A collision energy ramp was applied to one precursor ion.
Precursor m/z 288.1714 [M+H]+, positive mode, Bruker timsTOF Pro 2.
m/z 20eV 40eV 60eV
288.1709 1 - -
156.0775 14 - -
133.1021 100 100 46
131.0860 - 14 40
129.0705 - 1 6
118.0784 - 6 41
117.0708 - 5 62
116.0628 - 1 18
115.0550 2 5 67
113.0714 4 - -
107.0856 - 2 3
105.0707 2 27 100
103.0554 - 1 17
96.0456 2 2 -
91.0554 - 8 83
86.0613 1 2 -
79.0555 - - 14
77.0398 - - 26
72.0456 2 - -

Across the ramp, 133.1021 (C10H13+) is the base peak at the low end and 105.0707 (C8H9+) at the high end.
Question: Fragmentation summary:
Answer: 156.0775 C6H10N3O2+, 133.1021 C10H13+, 131.0860 C10H11+, 118.0784 C9H10+, 117.0708 C9H9+, 116.0628 C9H8+, 115.0550 C9H7+, 105.0707 C8H9+
Question: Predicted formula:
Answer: C16H21N3O2
Question: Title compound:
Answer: 3-(3,5-dimethyl-1,2-oxazol-4-yl)-1-[1-(3,5-dimethylphenyl)ethyl]urea
Question: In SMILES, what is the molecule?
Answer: Cc1cc(C)cc(C(C)NC(=O)Nc2c(C)noc2C)c1
